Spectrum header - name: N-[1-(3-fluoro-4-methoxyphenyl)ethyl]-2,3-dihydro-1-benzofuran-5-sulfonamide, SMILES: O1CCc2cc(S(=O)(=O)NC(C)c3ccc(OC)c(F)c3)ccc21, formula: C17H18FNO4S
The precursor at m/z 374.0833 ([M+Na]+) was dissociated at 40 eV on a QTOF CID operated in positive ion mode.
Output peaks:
153.071	999	C9H10FO+
119.051	618
149.097	180
103.053	120
150.056	101
138.045	99
177.098	65
177.079	60
150.054	52
172.062	49
180.039	47
65.039	43	C5H5+
227.110	43
135.032	34
149.998	29
168.066	25
110.060	23
CCS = 188.4
